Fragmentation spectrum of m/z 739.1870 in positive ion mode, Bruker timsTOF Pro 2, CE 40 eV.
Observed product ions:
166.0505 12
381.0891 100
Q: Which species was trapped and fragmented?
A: [2M+Na]+
Q: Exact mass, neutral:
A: 358.0987
Q: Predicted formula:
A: C18H18N2O4S
Q: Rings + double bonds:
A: 11
Q: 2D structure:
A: COc1cc(S(=O)(=O)Nc2cccc3cccnc23)c(OC)cc1C
Q: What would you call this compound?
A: 2,5-dimethoxy-4-methyl-N-(quinolin-8-yl)benzene-1-sulfonamide
